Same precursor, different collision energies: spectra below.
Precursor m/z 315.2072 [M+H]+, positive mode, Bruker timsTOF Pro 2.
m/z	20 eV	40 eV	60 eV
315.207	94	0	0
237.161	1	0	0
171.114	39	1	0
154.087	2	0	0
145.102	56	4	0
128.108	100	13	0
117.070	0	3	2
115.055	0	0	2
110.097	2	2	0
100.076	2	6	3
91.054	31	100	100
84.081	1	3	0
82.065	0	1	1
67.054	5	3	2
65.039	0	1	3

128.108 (C7H14NO+) dominates at low energy and 91.054 (C7H7+) at high energy.
fragments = 171.114 C8H15N2O2+, 145.102 C11H13+, 128.108 C7H14NO+, 91.054 C7H7+
formula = C19H26N2O2
smiles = C1CC2(C1)CN(C(=O)NC(c1ccccc1)C1CCC1)CCO2
name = N-[cyclobutyl(phenyl)methyl]-5-oxa-8-azaspiro[3.5]nonane-8-carboxamide
